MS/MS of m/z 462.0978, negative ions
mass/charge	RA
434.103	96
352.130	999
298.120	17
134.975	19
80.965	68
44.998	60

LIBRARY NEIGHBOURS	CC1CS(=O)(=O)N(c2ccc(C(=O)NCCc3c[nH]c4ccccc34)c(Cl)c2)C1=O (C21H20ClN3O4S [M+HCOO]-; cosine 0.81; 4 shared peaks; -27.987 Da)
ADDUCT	[M+HCOO]-
FORMULA	C19H19N3O6S
FRAGMENTS	352.130 C19H18N3O4-
RDBE	12
SMILES	O=C(c1cccc(N2C(=O)CCS2(=O)=O)c1)N1CCN(C(=O)c2ccco2)CC1
INSTRUMENT	Orbitrap ID-X
COLLISION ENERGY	NCE 20%
